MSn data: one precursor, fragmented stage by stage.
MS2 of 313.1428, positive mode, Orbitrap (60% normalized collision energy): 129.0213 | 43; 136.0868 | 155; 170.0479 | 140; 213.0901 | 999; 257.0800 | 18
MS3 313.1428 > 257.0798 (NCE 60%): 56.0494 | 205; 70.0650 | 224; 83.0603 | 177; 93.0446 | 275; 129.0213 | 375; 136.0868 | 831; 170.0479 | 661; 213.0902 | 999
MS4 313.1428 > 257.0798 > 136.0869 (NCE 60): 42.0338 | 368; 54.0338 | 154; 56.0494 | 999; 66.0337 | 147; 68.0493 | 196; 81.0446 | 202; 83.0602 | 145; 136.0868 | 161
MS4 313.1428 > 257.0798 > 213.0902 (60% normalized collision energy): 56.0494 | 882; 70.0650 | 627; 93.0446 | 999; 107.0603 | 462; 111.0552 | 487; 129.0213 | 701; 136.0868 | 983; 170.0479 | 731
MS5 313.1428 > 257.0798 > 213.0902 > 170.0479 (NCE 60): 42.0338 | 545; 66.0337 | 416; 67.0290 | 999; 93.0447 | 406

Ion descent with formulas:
C14H22ClN4O2+ -(C4H8)-> C10H14ClN4O2+ -(C3H4ClNO2)-> C7H10N3+
C14H22ClN4O2+ -(C4H8)-> C10H14ClN4O2+ -(CO2)-> C9H14ClN4+ -(C2H5N)-> C7H9ClN3+
{"adduct": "[M+H]+", "formula": "C14H21ClN4O2", "smiles": "Cc1nc(Cl)cc(N2CCN(C(=O)OC(C)(C)C)CC2)n1"}
